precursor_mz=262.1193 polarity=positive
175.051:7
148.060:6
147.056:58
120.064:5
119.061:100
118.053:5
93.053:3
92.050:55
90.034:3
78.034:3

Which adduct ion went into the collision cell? [M+H]+
Which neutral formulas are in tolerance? C13H15N3O3 (+2.6 ppm), C13H15F4N (-7.8 ppm), C13H18ClF2N (+9.3 ppm); 15 CHNOPSFCl formulas within 10 ppm
Write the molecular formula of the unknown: C13H15N3O3
What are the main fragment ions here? 175.051 C9H7N2O2+; 147.056 C8H7N2O+; 119.061 C7H7N2+; 118.053 C7H6N2+
In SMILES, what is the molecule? C1(OC)CN(C(=O)c2ccc3c(c2)[nH]c(=O)n3C)C1
MS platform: Bruker timsTOF Pro 2
Collision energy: 60 eV
CCS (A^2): 160.8
